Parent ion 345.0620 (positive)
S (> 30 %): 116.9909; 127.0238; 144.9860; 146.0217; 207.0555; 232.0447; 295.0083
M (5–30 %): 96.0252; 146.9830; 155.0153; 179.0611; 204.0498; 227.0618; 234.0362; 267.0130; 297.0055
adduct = [M+H]+
formula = C15H12ClF3N2O2
fragments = 295.0083 C13H6ClF2N2O2+, 207.0555 C13H7N2O+, 146.0217 C6H3F3N+
name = N-(3-chloro-4-methoxyphenyl)-N-methyl-2-(trifluoromethyl)pyridine-3-carboxamide
smiles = COc1ccc(N(C)C(=O)c2cccnc2C(F)(F)F)cc1Cl
instrument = Bruker timsTOF Pro 2
collision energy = 60 eV
ccs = 171.0
